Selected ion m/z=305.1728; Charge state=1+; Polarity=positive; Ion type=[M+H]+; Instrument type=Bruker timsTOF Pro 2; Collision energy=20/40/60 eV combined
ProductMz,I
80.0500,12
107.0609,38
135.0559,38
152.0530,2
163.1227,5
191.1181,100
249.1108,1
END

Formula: C14H20N6O2
Name: 1-(butan-2-yl)-5-cyclopropyl-N-(5-methoxy-1H-1,2,4-triazol-3-yl)-1H-pyrazole-4-carboxamide
Smiles: C1CC1c1c(C(=O)Nc2n[nH]c(OC)n2)cnn1C(C)CC
